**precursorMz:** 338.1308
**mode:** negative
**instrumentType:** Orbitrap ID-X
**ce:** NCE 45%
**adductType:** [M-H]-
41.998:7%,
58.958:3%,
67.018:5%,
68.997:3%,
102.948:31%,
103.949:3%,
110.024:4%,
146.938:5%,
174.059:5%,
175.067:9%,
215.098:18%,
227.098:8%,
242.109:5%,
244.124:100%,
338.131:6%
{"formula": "C19H18FN3O2", "groups": "amide, benzene ring, piperidine, furan, pyrazole, aryl fluoride", "smiles": "O=C(c1ccoc1)N1CCCC(c2cc(-c3ccc(F)cc3)n[nH]2)C1", "name": "3-[3-(4-FLUOROPHENYL)-1H-PYRAZOL-5-YL]-1-(FURAN-3-CARBONYL)PIPERIDINE"}
